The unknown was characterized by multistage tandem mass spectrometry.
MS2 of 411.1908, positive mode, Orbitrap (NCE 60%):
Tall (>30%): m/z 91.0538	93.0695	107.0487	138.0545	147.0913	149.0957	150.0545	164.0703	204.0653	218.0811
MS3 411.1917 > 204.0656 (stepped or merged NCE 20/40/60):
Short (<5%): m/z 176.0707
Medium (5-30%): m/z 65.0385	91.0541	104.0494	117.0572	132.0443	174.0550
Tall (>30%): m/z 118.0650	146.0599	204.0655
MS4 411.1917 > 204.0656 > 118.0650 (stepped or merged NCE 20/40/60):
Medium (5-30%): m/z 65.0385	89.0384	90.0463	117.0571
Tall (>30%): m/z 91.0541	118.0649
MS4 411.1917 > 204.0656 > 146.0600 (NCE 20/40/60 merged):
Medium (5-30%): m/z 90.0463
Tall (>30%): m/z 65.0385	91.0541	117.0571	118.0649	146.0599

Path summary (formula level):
C23H27N2O5+ -(C12H17NO2)-> C11H10NO3+ -(C3H2O3)-> C8H8N+
C23H27N2O5+ -(C12H17NO2)-> C11H10NO3+ -(C2H2O2)-> C9H8NO+
1. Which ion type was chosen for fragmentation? [M+H]+
2. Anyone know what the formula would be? C23H26N2O5
3. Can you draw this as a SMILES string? CC(C)c1ccc(OCC(=O)NCC2CC(=O)N(c3ccc4c(c3)OCO4)C2)cc1
